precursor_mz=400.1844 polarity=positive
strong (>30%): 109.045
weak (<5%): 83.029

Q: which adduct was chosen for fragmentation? [M+H]+. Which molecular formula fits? C22H23F2N3O2. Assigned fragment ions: 109.045 C7H6F+. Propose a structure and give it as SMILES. Fc1ccc(CN(Cc2nc(Cc3cccc(F)c3)no2)C2CCOCC2)cc1. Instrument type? Bruker timsTOF Pro 2. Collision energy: 60 eV. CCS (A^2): 191.0.
